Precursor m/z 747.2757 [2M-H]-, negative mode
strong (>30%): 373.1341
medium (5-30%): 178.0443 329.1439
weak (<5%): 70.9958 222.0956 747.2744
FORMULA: C18H22N4O3S
PRECURSOR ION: C36H43N8O6S2-
RDBE: 10
SMILES: Cc1nc(-c2cnn(C)c2)sc1C(=O)N1C(C(=O)O)CC2CCCCC21
INSTRUMENT: Bruker timsTOF Pro 2
COLLISION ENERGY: 20/40/60 eV combined
CCS: 263.3
